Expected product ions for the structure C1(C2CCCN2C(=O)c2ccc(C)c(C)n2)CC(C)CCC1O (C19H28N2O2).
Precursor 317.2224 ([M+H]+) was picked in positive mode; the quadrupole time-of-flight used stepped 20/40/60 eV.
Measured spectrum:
77.039 -> 0.24 C6H5+
79.055 -> 0.26 C6H7+
81.071 -> 0.08 C6H9+
91.055 -> 0.06 C7H7+
93.071 -> 0.13 C7H9+
106.066 -> 1.00 C7H8N+
107.086 -> 0.09 C8H11+
134.061 -> 0.22 C8H8NO+
149.133 -> 0.22 C11H17+
151.087 -> 0.23 C8H11N2O+
163.087 -> 0.09 C9H11N2O+
166.160 -> 0.17 C11H20N+
203.119 -> 0.10 C12H15N2O+
299.213 -> 0.88 C19H27N2O+
317.223 -> 0.31 C19H29N2O2+
Collision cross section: 180.2
